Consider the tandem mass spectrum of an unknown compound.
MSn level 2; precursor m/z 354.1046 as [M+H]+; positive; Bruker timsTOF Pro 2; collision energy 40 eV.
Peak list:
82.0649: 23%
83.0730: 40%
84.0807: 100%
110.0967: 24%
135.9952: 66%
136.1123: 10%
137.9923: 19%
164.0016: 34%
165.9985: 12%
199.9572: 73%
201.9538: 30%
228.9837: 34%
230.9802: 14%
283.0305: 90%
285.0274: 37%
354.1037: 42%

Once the [M+H]+ adduct is accounted for, M = 354.1046 - 1.0073 = 353.0973 Da.
formula_candidates=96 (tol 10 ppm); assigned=C16H20ClN3O2S; error=+2.4 ppm; rdbe=8
Can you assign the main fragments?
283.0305 C12H12ClN2O2S+, loss of pyrrolidine (C4H9N)
199.9572 C7H3ClNO2S+, loss of C9H18N2
135.9952 C7H3ClN+, loss of C9H18N2O2S
84.0807 C5H10N+, loss of C11H11ClN2O2S
83.0730 C5H9N+, loss of C11H12ClN2O2S
Spectrum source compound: N#Cc1ccc(S(=O)(=O)N2CCCC2CN2CCCC2)cc1Cl, C16H20ClN3O2S.
